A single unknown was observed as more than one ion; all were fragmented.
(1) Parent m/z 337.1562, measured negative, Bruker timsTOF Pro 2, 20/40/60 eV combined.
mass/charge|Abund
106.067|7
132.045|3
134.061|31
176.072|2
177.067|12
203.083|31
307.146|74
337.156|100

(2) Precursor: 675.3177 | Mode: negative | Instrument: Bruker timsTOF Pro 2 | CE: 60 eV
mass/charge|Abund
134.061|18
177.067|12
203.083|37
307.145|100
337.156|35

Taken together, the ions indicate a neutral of 338.1635 from 337.1562 as [M-H]-; 338.1625 from 675.3177 as [2M-H]-.
FORMULA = C20H22N2O3
FRAGMENTS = from the [2M-H]- precursor, 337.156 C20H21N2O3-, 307.145 C19H19N2O2-, 203.083 C11H11N2O2-, 177.067 C9H9N2O2-, 134.061 C8H8NO-
SMILES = O=C(NC1CC(CO)(c2ccccc2)C1)c1cc(C2CC2)[nH]c(=O)c1
